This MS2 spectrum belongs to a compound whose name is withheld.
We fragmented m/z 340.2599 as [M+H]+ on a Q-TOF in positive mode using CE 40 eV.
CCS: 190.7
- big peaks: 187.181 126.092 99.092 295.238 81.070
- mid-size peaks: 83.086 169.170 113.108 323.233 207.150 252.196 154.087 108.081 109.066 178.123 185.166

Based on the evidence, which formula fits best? C18H33N3O3. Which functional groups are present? amide, alcohol, tertiary amine, piperazine. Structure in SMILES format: CC(C)(C)C(O)CN1CCN(C(=O)C2CCC(C(N)=O)CC2)CC1.
